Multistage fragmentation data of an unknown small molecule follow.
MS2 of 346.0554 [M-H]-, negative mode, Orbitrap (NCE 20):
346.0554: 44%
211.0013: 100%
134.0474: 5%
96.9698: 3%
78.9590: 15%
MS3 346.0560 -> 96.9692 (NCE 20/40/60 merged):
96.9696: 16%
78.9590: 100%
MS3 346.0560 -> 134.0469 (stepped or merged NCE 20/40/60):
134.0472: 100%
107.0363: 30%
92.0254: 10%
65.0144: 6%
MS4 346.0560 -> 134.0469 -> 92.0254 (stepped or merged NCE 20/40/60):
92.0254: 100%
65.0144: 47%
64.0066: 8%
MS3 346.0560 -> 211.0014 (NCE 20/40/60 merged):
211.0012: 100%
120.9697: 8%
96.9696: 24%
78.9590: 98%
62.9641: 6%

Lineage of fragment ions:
C10H13N5O7P- -(C10H11N5O3)-> H2O4P-
C10H13N5O7P- -(C5H9O7P)-> C5H4N5- -(CH2N2)-> C4H2N3-
C10H13N5O7P- -(C5H5N5)-> C5H8O7P-
{"formula": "C10H14N5O7P", "class": "Nucleosides, nucleotides, and analogues > Ribonucleoside 3'-phosphates", "np_class": "Carbohydrates; Nucleosides; Purine nucleos(t)ides", "smiles": "Nc1ncnc2c1ncn2C1OC(CO)C(OP(=O)(O)O)C1O", "name": "3'-Adenylic acid", "reported_from": "Homo sapiens, Escherichia coli"}
